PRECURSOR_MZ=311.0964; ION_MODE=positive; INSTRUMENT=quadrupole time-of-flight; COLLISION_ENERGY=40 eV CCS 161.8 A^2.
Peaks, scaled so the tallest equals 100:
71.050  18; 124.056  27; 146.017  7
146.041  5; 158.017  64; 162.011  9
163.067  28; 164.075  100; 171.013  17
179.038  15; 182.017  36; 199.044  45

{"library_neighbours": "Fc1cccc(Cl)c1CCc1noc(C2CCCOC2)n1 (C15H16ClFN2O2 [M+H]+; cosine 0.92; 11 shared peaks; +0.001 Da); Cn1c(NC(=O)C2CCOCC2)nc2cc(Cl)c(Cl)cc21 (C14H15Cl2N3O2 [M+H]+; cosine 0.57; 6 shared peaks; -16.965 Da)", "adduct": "[M+H]+", "candidate_formulas": "C15H16ClFN2O2 (+2.2 ppm), C14H16FN2O3P (+2.8 ppm), C14H21Cl2FO2 (-3.7 ppm), C13H12F6N2 (-4.3 ppm); 56 CHNOPSFCl formulas within 10 ppm", "formula": "C15H16ClFN2O2", "precursor_ion": "C15H17ClFN2O2+", "fragments": "199.044 C9H9ClFN2+; 164.075 C9H9FN2+; 163.067 C9H8FN2+", "rdbe": "8", "groups": "benzene ring; aryl fluoride; aryl chloride", "smiles": "Fc1cccc(Cl)c1CCc1noc(CC2CCCO2)n1"}
